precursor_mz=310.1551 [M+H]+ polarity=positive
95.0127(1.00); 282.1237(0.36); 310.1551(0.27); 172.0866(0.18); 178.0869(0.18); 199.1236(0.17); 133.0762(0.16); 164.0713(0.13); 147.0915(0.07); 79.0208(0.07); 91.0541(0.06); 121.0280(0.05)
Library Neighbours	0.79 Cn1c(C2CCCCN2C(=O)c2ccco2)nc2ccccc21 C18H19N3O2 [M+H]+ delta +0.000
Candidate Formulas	C9H21FN7O2P (0.0 ppm), C18H19N3O2 (+0.3 ppm), C10H21ClFN7O (-0.6 ppm), C10H20F5N3O2 (+0.8 ppm), C13H19F4N3O (+4.5 ppm); 13 CHNOPSFCl formulas within 5 ppm
Formula	C18H19N3O2
Diagnostic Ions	91.0541 = benzyl/tropylium
Smiles	CCOc1ccc(C=Nc2nc3ccccc3n2CC)c(O)c1
Instrument	Orbitrap ID-X
Collision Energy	45% (normalized)
